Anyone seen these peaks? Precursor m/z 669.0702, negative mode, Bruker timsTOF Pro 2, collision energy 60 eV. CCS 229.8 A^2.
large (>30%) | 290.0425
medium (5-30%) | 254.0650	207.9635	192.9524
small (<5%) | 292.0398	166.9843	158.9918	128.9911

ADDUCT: [2M-H]-
FORMULA: C13H15ClFNO4S
GROUPS: carboxylic acid; sulfonamide; benzene ring; pyrrolidine; aryl fluoride; aryl chloride
SMILES: c1(Cl)cc(F)ccc1S(=O)(=O)N1CCC(C(=O)O)C1CC
